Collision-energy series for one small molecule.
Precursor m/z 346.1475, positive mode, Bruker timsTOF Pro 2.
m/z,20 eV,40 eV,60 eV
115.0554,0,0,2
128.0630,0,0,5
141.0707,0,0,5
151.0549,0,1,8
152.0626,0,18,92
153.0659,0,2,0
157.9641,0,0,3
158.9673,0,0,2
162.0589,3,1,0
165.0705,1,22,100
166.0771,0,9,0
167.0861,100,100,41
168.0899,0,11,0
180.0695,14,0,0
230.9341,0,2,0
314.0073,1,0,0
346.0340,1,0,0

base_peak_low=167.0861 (C13H11+); base_peak_high=165.0705 (C13H9+)
Adduct: [M+H]+
Formula: C19H23NO3S
Smiles: CCCS(=O)(=O)CC(=O)N(C)Cc1ccccc1-c1ccccc1
